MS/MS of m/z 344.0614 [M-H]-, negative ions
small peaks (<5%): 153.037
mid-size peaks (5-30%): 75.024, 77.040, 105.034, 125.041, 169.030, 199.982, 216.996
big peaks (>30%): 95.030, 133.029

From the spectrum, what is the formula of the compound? C14H16FNO6S
Enter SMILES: COC(=O)c1c(F)cccc1S(=O)(=O)N1CCCC1(C)C(=O)O
MS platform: Bruker timsTOF Pro 2
Collision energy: 40 eV
Collision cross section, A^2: 172.1
